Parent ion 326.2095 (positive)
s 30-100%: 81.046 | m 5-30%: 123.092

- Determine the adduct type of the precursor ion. [M+H]+
- Candidate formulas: C14H32FN3S2 (+0.2 ppm), C15H32ClNO4 (+0.7 ppm), C17H23N7 (+2.2 ppm); 24 CHNOPSFCl formulas within 10 ppm
- Best-fit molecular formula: C17H23N7
- formula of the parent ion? C17H24N7+
- Which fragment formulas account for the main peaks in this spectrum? 123.092 C7H11N2+, 81.046 C4H5N2+
- Putative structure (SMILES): C(#N)c1nccnc1N1CCCN(Cc2cnn(CCC)c2)CC1
- Instrument: Bruker timsTOF Pro 2
- CE: 60 eV
- Collision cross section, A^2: 178.8
